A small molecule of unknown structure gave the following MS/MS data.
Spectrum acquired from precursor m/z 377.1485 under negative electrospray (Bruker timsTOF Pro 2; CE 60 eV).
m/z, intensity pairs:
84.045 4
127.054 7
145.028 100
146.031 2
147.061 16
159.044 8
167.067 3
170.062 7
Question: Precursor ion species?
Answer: [M-H]-
Question: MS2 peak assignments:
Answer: 159.044 C10H7O2-, 145.028 C7H4F3-, 84.045 C4H6NO-
Question: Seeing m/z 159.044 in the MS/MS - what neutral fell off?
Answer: C10H13F3N2
Question: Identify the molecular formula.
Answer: C20H21F3N2O2
Question: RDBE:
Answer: 10
Question: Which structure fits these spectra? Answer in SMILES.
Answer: CC(=O)NC(CC(=O)NC(C)c1cccc(C(F)(F)F)c1)c1ccccc1
